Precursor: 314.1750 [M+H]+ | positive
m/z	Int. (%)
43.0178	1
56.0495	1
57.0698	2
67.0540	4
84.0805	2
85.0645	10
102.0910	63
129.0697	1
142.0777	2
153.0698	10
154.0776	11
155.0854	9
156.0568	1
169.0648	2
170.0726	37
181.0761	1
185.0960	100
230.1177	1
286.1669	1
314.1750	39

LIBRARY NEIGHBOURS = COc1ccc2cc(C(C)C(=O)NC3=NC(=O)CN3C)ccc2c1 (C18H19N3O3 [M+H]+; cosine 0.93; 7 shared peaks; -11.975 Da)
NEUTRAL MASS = 313.1678
FORMULA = C19H23NO3
GROUPS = amide; methoxy; benzene ring
SMILES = C1(CNC(=O)C(C)c2ccc3cc(OC)ccc3c2)CCCO1
INSTRUMENT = Orbitrap ID-X
COLLISION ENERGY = merged NCE 20/30/60
